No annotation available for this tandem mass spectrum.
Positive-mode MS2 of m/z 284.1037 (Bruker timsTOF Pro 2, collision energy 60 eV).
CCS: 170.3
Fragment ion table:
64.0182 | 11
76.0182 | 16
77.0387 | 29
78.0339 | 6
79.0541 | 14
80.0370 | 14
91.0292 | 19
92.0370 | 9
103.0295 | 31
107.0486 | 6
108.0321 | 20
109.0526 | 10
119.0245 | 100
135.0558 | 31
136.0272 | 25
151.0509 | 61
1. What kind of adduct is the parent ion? [M+H]+
2. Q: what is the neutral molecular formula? C15H13N3O3
3. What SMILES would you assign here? COc1cc(-c2noc(C3CC3c3ccco3)n2)ccn1
